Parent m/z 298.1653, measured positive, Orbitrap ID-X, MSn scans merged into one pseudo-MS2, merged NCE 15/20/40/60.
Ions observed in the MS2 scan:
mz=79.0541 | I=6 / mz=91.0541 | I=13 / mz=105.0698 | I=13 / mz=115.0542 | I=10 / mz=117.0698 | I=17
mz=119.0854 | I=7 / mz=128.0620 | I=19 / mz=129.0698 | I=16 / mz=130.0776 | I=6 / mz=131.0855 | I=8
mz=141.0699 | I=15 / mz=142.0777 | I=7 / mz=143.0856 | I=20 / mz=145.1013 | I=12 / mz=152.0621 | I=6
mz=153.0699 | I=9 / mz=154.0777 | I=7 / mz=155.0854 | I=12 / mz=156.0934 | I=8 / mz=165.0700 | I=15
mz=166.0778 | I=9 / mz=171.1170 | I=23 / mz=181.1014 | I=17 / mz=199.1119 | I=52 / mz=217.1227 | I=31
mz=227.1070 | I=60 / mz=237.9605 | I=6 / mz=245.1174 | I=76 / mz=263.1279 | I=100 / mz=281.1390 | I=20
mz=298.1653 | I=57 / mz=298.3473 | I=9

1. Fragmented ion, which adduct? [M+NH4]+
2. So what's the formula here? C15H20O5
3. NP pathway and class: Terpenoids > Sesquiterpenoids
4. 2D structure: C=C1C(=O)OC2C1C(O)CC1(C)C(O)CCC(C=O)C21
